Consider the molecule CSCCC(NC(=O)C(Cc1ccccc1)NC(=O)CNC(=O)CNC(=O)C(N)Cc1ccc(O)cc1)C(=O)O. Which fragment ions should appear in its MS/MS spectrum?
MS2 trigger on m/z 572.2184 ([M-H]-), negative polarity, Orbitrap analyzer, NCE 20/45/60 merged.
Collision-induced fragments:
73.0404	7
95.0248	18
112.0514	12
113.0354	5
119.0500	4
130.0619	23
148.0434	12
169.0729	18
179.0822	9
187.0832	11
219.0768	6
234.0952	7
236.1033	31
293.1246	7
295.1109	4
572.2164	100
